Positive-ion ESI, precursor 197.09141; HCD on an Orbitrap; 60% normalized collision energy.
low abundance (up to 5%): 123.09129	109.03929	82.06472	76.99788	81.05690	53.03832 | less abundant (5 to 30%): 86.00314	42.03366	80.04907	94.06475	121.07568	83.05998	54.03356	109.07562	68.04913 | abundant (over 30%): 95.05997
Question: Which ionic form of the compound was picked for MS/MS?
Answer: [M+H]+
Question: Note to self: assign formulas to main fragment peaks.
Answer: 95.05997 C5H7N2+; 94.06475 C6H8N+; 80.04907 C5H6N+
Question: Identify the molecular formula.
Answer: C9H12N2O3
Question: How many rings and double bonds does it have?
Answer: 5
Question: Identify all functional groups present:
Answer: carboxylic acid; pyrazole
Question: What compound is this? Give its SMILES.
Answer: Cn1cc(C2CCOC2C(=O)O)cn1
